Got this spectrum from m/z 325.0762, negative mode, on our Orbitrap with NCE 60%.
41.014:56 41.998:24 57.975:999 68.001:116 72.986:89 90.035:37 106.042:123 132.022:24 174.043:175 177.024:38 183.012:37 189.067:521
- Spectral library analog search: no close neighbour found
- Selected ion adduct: [M-H]-
- State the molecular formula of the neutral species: C16H14N4O2S
- Major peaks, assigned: 177.024 C7H5N4S-
- Signature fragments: 41.998 = cyanate
- Functional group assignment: amide; methoxy; benzene ring; pyridine
- Give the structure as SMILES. COc1ccc(CC(=O)Nc2nnc(-c3cccnc3)s2)cc1
- Molecule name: EiM08-38386
